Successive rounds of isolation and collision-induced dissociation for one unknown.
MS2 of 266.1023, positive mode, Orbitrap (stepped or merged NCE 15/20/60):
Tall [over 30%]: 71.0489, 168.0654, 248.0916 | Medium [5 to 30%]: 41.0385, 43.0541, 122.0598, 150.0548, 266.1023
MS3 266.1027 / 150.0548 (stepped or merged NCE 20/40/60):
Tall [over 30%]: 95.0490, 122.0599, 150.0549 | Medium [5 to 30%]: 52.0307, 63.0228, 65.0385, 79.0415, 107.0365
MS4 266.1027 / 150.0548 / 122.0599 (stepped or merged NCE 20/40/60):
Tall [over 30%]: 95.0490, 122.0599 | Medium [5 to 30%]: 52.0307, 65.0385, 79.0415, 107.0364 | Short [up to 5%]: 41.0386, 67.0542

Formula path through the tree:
C13H16NO5+, minus C5H8O3 gives C8H8NO2+, minus CO gives C7H8NO+
adduct	[M+H]+
formula	C13H15NO5
smiles	COc1ccc(NC(=O)C2CCCO2)c(C(=O)O)c1
name	5-methoxy-2-[(2S)-oxolane-2-amido]benzoic acid
